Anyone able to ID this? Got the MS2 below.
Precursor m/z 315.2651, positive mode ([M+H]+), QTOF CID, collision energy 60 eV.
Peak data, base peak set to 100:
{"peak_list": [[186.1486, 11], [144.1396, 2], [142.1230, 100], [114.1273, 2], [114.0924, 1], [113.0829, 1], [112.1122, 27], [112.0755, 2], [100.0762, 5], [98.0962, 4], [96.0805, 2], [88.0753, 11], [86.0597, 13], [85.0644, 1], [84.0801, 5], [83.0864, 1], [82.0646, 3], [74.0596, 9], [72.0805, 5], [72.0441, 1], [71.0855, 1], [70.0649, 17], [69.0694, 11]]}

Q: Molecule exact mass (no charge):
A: 314.2569
Q: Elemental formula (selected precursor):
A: C17H35N2O3+
Q: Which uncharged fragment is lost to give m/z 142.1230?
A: C9H19NO2
Q: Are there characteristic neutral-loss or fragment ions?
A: 100.0762 = methylene-morpholinium
Q: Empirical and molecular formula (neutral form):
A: C17H34N2O3
Q: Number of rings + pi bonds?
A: 2
Q: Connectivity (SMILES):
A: CCC1(C)CN(CC(O)CN2CCOC(C)(CC)C2)CCO1
